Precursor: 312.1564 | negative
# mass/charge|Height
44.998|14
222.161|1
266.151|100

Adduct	[M+HCOO]-
Formula	C13H21N3O3
Fragments	266.151 C13H20N3O3-, 44.998 CHO2-
Neutral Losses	CH2O2 (formic acid from the adduct) to 266.151
Smiles	CCN(CCO)c1cc(C(C)(C)C)nc(C(=O)O)n1
Instrument	Orbitrap ID-X
Collision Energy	NCE 15
